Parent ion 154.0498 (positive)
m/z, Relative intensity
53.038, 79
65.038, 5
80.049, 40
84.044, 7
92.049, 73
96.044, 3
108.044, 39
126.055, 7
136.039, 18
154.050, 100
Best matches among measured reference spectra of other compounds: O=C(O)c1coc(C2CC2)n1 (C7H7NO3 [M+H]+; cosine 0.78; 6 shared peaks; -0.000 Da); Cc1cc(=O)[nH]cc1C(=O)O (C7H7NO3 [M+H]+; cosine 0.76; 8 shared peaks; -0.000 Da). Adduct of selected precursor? [M+H]+. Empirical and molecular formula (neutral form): C7H7NO3. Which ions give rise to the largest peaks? 108.044 C6H6NO+, 92.049 C6H6N+, 80.049 C5H6N+. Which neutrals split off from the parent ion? CH2O2 (formic acid (or H2O + CO)) to 108.044. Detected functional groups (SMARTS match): carboxylic acid; pyridine. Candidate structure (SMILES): Cc1c[nH]cc(C(=O)O)c1=O. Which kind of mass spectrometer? Orbitrap ID-X. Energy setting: 45% (normalized).
